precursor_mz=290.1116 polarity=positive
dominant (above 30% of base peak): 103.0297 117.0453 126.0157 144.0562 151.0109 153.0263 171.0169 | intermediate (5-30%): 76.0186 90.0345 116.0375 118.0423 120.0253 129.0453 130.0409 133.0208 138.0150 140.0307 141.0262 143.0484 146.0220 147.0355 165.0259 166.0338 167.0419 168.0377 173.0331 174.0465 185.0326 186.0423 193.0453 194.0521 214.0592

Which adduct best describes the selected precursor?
[M+H]+
Best-fit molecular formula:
C12H14F3N3O2
What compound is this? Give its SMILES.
COCC(O)CN(C)c1nc(C(F)(F)F)ccc1C#N
Structure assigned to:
2-[(2-hydroxy-3-methoxypropyl)(methyl)amino]-6-(trifluoromethyl)pyridine-3-carbonitrile
MS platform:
Bruker timsTOF Pro 2
CE:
60 eV
CCS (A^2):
157.9
